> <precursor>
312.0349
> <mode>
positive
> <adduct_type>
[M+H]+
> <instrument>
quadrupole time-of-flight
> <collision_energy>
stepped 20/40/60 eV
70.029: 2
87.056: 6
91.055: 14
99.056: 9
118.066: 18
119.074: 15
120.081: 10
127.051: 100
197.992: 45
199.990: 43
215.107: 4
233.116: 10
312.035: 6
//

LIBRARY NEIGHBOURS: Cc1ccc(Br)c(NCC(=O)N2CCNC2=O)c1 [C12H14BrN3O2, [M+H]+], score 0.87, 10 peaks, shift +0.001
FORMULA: C12H14BrN3O2
FRAGMENTS: 233.116 C12H15N3O2+, 197.992 C8H9BrN+, 127.051 C5H7N2O2+, 120.081 C8H10N+, 119.074 C8H9N+, 118.066 C8H8N+, 99.056 C4H7N2O+, 91.055 C7H7+
NEUTRAL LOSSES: Br (a bromine radical) to 233.116
SMILES: Cc1ccc(NCC(=O)N2CCNC2=O)c(Br)c1
